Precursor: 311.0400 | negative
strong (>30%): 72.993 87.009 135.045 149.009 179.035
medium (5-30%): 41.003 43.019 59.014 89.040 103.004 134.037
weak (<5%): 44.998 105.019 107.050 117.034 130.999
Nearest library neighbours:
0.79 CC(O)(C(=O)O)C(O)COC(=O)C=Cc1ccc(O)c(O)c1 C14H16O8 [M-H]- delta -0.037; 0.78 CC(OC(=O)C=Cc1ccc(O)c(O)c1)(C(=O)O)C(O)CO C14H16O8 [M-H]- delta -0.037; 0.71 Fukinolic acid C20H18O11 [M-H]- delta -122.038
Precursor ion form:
[M-H]-
Formula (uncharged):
C13H12O9
Which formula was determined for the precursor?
C13H11O9-
Fragment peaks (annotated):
179.035 C9H7O4-, 149.009 C4H5O6-, 135.045 C8H7O2-
What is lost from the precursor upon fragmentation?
C9H6O3 (a caffeoyl unit) to 149.009
Class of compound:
Cinnamic acids and derivatives / Hydroxycinnamic acids and derivatives
NP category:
Shikimates and Phenylpropanoids / Phenylpropanoids (C6-C3) / Cinnamic acids and derivatives
Which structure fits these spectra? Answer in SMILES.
O=C(C=Cc1ccc(O)c(O)c1)OC(C(=O)O)C(O)C(=O)O
Name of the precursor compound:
caftaric acid
Which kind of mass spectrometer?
Orbitrap ID-X, MSn scans merged into one pseudo-MS2
Which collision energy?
stepped or merged NCE 15/20/40/60
